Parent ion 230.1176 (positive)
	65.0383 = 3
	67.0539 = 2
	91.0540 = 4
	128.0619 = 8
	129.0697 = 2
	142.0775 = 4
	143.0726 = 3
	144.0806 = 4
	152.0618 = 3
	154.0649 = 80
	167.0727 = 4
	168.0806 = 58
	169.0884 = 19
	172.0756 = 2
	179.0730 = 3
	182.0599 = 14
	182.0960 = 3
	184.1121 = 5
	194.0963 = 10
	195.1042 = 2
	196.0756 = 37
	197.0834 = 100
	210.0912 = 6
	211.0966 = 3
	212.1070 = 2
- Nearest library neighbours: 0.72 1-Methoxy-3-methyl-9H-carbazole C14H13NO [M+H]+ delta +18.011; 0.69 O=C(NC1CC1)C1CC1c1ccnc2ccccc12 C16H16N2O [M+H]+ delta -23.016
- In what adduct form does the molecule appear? [M+H]+
- Neutral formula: C14H15NO2
- Annotate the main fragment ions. 197.0834 C13H11NO+; 196.0756 C13H10NO+; 194.0963 C14H12N+; 184.1121 C13H14N+; 182.0599 C12H8NO+; 169.0884 C12H11N+; 168.0806 C12H10N+; 154.0649 C11H8N+
- Give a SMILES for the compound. Cc1ccc(-n2c(C)ccc2C)c(C(=O)O)c1
- Which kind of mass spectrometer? Orbitrap ID-X
- Which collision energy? NCE 60
